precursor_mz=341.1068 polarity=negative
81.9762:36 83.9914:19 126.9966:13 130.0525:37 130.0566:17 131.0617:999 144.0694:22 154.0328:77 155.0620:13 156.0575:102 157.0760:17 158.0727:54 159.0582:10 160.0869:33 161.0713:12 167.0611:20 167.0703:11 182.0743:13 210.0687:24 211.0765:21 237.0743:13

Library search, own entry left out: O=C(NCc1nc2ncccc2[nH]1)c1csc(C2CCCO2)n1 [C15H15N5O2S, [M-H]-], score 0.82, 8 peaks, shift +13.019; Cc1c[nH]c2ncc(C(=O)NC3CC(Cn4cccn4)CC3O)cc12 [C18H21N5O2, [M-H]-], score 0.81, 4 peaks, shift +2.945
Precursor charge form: [M-H]-
Formula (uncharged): C17H18N4O2S
Substructures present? amide, benzene ring, imidazole, thiazole
Which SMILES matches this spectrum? Cc1ccc2[nH]c(CNC(=O)c3csc(C4CCCO4)n3)nc2c1
Instrument: Bruker timsTOF Pro 2
Which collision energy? 60 eV
CCS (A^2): 188.2
